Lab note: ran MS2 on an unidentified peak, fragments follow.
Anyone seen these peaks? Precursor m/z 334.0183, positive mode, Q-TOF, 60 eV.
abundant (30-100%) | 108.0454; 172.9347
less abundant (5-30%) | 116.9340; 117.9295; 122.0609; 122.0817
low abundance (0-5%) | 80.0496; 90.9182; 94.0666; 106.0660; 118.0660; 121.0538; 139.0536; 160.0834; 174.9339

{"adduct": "[M+H]+", "neutral_mass": "333.0113", "precursor_ion": "C14H13BrN3O2+", "formula": "C14H12BrN3O2", "smiles": "C#CCOc1ccc(N(C)C(=O)c2[nH]ncc2Br)cc1"}
